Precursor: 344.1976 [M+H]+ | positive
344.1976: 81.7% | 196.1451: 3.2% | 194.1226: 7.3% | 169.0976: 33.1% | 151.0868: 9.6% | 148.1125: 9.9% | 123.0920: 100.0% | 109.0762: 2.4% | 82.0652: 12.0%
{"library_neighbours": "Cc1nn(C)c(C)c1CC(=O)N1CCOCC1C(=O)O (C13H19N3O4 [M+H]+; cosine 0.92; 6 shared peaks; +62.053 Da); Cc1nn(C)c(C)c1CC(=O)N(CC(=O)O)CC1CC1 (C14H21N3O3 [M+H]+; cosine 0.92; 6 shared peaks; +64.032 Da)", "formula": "C19H25N3O3", "precursor_ion": "C19H26N3O3+", "fragments": "151.0868 C8H11N2O+, 148.1125 C10H14N+, 123.0920 C7H11N2+", "smiles": "CCN(C(=O)Cc1c(C)nn(C)c1C)C(Cc1ccccc1)C(=O)O", "instrument": "Bruker timsTOF Pro 2", "collision_energy": "stepped 20/40/60 eV", "ccs": "182.9"}
